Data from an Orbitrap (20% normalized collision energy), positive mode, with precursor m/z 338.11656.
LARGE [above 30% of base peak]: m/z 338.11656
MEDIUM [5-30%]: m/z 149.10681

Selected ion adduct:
[M+H]+
Formula:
C15H19N3O4S
Double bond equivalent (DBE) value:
8
Compound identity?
5-[(3-tert-butyl-1H-pyrazol-5-yl)sulfamoyl]-2-methylbenzoic acid
Connectivity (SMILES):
Cc1ccc(S(=O)(=O)Nc2cc(C(C)(C)C)[nH]n2)cc1C(=O)O
